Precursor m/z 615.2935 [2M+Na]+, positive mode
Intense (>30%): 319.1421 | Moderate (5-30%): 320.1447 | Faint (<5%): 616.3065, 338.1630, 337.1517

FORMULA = C18H20N2O2
FRAGMENTS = 319.1421 C18H20N2NaO2+
INSTRUMENT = Bruker timsTOF Pro 2
COLLISION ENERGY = 20 eV
CCS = 266.5
